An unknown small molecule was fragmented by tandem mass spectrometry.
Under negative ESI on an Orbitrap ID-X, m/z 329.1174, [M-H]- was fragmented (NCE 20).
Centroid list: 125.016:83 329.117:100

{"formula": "C17H19ClN4O", "smiles": "Clc1ccc(CC(=O)Nc2cnc(N3CCCCC3)nc2)cc1", "name": "2-(4-CHLOROPHENYL)-N-[2-(PIPERIDIN-1-YL)PYRIMIDIN-5-YL]ACETAMIDE"}
